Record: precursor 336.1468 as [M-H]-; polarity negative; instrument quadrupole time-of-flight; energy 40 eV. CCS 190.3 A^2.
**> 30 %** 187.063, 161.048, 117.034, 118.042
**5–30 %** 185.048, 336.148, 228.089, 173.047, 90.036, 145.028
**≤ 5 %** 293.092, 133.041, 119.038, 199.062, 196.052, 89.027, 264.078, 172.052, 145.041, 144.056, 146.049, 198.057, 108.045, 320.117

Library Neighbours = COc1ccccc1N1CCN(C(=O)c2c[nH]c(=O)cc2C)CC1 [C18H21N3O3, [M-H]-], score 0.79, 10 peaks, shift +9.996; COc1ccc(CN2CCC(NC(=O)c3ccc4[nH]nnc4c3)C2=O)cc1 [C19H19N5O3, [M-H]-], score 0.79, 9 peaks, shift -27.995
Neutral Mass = 337.1539
Candidate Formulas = C18H19N5O2 (+0.6 ppm), C14H24FNO7 (+1.2 ppm), C18H27NOS2 (+2.0 ppm), C11H24N5O5P (+7.6 ppm); 37 CHNOPSFCl formulas within 10 ppm
Formula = C18H19N5O2
Smiles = C1CC(NC(=O)c2ccc3[nH]nnc3c2)CN1c1ccccc1OC
Name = N-[1-(2-methoxyphenyl)pyrrolidin-3-yl]-1H-1,2,3-benzotriazole-5-carboxamide
